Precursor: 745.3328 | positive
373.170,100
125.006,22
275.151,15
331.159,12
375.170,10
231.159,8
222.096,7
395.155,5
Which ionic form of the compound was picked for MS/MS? [2M+H]+. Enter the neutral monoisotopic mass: 372.1620. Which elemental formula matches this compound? C19H24N4O2S. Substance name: N-[1-(3-methylthiophene-2-carbonyl)azepan-4-yl]-N-[(pyrimidin-5-yl)methyl]acetamide. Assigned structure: CC(=O)N(Cc1cncnc1)C1CCCN(C(=O)c2sccc2C)CC1. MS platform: Bruker timsTOF Pro 2. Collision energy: 40 eV. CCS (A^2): 264.9.
